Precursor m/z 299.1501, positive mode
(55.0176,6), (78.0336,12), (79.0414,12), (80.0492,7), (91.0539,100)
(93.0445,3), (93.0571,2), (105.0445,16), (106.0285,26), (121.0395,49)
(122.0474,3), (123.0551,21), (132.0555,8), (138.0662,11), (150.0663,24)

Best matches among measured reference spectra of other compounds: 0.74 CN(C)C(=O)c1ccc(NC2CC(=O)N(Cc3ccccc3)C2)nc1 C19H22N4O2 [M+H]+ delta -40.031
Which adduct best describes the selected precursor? [M+H]+
Formula: C16H18N4O2
Elemental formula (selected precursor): C16H19N4O2+
To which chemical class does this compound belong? Pyridines and derivatives / Pyridinecarboxylic acids and derivatives
Which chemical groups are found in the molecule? amide, benzene ring, pyridine
Molecular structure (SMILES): O=C(CCNNC(=O)c1ccncc1)NCc1ccccc1
Name: Nialamide
Instrument: Orbitrap ID-X
CE: NCE 60
